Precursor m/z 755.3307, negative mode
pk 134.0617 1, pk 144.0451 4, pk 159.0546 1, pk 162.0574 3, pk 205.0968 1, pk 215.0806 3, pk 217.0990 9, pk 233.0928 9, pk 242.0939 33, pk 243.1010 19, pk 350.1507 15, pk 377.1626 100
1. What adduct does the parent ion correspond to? [2M-H]-
2. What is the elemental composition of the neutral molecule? C21H22N4O3
3. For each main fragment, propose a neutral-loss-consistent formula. 377.1626 C21H21N4O3-, 350.1507 C20H20N3O3-, 242.0939 C13H12N3O2-
4. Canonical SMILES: C1CN(C(=O)c2cccc(O)c2)CCN1Cc1nnc(-c2ccccc2C)o1
5. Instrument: Bruker timsTOF Pro 2
6. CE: 60 eV
7. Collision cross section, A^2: 267.4
